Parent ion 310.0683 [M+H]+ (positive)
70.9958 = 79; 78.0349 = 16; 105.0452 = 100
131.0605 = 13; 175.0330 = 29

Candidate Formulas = C21H11NS (-0.6 ppm), C7H14F3N3O5S (+1.3 ppm), C13H15N3O2S2 (+1.5 ppm); 66 CHNOPSFCl formulas within 10 ppm
Formula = C13H15N3O2S2
Smiles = O=S1(=O)CCC(NCc2csc(-c3ccccn3)n2)C1
Instrument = Bruker timsTOF Pro 2
Collision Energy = 60 eV
Ccs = 163.3
